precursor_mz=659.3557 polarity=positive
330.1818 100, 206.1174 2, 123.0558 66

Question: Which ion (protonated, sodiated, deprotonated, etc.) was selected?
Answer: [2M+H]+
Question: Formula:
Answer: C18H23N3O3
Question: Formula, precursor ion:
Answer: C36H47N6O6+
Question: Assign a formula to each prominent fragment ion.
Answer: 330.1818 C18H24N3O3+; 123.0558 C6H7N2O+
Question: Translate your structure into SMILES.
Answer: C1CN(C(=O)c2cnn(C)c2C)CCc2cc(OC)c(OC)cc21
Question: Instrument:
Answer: Bruker timsTOF Pro 2
Question: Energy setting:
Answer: 40 eV
Question: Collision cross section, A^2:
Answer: 243.6
